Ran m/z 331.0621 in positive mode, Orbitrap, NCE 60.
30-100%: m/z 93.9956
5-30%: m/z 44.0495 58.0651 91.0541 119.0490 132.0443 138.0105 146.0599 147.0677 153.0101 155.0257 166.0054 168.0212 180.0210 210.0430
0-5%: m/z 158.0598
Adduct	[M+H]+
Neutral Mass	330.0553
Precursor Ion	C12H16ClN4O3S+
Fragments	210.0430 C9H9ClN3O+, 93.9956 CH4NO2S+, 91.0541 C7H7+
Formula	C12H15ClN4O3S
Rdbe	7
Groups	methoxy, sulfonamide, benzene ring, aryl chloride
Smiles	CNS(=O)(=O)CCn1cc(-c2ccc(OC)cc2Cl)nn1
